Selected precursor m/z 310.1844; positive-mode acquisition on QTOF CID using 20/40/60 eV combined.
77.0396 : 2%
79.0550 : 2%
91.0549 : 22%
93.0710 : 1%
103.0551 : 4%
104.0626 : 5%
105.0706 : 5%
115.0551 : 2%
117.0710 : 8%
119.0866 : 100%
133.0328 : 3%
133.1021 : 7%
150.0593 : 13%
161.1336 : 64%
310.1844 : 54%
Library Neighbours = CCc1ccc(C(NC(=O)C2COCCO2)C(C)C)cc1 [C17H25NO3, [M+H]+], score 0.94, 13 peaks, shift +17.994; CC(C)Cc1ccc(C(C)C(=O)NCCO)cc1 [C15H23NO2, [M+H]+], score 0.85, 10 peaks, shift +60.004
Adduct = [M+H]+
Formula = C17H27NO2S
Name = 3-{[2-(4-ethylphenyl)-2-methylpropyl]amino}-1lambda6-thiane-1,1-dione
Smiles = C1C(NCC(C)(C)c2ccc(CC)cc2)CCCS1(=O)=O
